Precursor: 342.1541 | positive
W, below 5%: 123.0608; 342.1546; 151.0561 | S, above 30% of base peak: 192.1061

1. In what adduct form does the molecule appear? [M+H]+
2. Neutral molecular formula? C17H24FNO3S
3. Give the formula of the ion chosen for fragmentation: C17H25FNO3S+
4. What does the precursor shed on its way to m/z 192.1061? C9H7FO
5. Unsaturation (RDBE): 6
6. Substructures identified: amide, sulfone, benzene ring, aryl fluoride
7. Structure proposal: CN(C(=O)CCc1cccc(F)c1)C1CCCCC1S(C)(=O)=O
8. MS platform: Bruker timsTOF Pro 2
9. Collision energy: 20 eV
10. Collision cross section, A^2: 172.6
